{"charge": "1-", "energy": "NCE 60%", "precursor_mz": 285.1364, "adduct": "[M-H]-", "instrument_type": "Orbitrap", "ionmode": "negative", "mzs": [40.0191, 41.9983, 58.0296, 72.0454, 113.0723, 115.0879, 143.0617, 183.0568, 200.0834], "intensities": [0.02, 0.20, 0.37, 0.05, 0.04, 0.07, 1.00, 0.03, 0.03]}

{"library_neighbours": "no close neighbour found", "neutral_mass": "286.1430", "candidate_formulas": "C15H18N4O2 (+2.4 ppm), C11H23FO7 (+3.1 ppm), C12H22ClF3N2 (+4.6 ppm); 11 CHNOPSFCl formulas within 5 ppm", "formula": "C15H18N4O2", "fragments": "143.0617 C9H7N2-; 58.0296 C2H4NO-; 41.9983 CNO-", "groups": "amide, benzene ring, imidazole", "smiles": "CC(=O)NCCN(C)C(=O)c1ccccc1-c1ncc[nH]1"}
